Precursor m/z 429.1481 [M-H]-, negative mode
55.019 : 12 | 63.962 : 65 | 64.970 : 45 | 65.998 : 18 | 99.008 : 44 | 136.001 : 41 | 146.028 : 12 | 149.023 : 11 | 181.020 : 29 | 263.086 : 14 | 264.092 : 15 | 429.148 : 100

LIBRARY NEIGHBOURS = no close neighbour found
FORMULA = C22H26N2O5S
FRAGMENTS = 263.086 C13H15N2O2S-; 181.020 C8H7NO2S-; 146.028 C5H8NO2S-; 64.970 HO2S-; 63.962 O2S-
SMILES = COc1ccc(C(=O)N2CCc3cc(S(=O)(=O)NC4CCCC4)ccc32)c(OC)c1
INSTRUMENT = Orbitrap ID-X
COLLISION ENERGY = NCE 20/60 merged
